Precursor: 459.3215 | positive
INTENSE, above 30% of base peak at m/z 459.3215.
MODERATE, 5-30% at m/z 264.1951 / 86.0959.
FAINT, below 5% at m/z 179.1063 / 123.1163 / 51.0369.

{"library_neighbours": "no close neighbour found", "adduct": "[M+H]+", "candidate_formulas": "C27H42N2O4 (-0.5 ppm), C27H48ClFS (-1.5 ppm), C25H47O5P (-4.1 ppm), C25H41F3N2O2 (+4.8 ppm); 28 CHNOPSFCl formulas within 5 ppm", "formula": "C27H42N2O4", "fragments": "264.1951 C16H26NO2+, 123.1163 C9H15+, 86.0959 C5H12N+", "smiles": "CC12CCC(C(=O)NCCCCCNC(=O)C34CCC(C)(C(=O)C3)C4(C)C)(CC1=O)C2(C)C", "instrument": "Orbitrap ID-X", "collision_energy": "NCE 20"}
